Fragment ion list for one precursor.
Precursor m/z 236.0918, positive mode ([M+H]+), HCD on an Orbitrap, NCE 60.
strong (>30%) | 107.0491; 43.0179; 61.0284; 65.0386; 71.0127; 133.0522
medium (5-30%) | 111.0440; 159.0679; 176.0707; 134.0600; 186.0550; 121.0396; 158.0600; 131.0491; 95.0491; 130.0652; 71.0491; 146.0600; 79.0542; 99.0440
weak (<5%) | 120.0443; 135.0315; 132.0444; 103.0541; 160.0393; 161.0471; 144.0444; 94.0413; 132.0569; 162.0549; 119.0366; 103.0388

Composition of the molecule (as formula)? C12H13NO4. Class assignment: Phenols / 1-hydroxy-2-unsubstituted benzenoids. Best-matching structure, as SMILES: COC(=O)CC1CC(c2ccc(O)cc2)=NO1. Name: 3-(4-HYDROXYPHENYL)-4,5-DIHYDRO-5-ISOXAZOLE-ACETIC ACID METHYL ESTER.
